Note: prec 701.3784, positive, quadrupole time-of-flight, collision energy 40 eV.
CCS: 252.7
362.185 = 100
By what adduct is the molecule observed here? [2M+Na]+. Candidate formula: C20H25N3O2. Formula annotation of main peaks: 362.185 C20H25N3NaO2+.
